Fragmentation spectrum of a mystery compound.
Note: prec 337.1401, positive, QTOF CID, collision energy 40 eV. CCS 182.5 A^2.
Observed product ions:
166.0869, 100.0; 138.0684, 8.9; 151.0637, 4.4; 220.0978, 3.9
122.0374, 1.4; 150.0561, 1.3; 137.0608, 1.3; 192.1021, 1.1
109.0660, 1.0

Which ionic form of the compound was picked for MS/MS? [M+H]+. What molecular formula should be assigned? C16H20N2O6. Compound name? 3-{[1-(3,5-dimethoxyphenyl)-5-oxopyrrolidin-3-yl]formamido}propanoic acid. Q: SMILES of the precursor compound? COc1cc(OC)cc(N2CC(C(=O)NCCC(=O)O)CC2=O)c1.
